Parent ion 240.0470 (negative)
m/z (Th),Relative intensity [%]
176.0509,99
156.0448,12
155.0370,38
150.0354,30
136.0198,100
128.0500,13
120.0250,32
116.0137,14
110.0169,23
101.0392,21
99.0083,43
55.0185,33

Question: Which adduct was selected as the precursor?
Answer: [M-H]-
Question: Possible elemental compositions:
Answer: C7H8FN7S (-1.3 ppm), C7H16NO4PS (+2.1 ppm), C11H9F2NO3 (-3.2 ppm); 10 CHNOPSFCl formulas within 5 ppm
Question: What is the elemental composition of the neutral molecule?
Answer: C11H9F2NO3
Question: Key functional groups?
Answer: carboxylic acid; lactam; benzene ring; aryl fluoride
Question: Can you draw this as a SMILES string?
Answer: O=C(O)C1CC(=O)N(c2c(F)cccc2F)C1
Question: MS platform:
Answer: Orbitrap ID-X
Question: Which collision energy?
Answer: NCE 60%
